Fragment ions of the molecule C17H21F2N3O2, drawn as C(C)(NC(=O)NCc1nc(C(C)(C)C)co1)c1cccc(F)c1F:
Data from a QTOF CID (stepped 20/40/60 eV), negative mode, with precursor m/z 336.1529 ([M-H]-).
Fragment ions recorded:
strong (>30%): 93.014 [C6H2F-] 113.020 [C6H3F2-] 124.076 [C7H10NO-] 178.098 [C9H12N3O-] 336.153 [C17H20F2N3O2-]
medium (5-30%): 162.036 [C9H5FNO-] 179.081 [C9H11N2O2-] 316.149
Collision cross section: 187.6
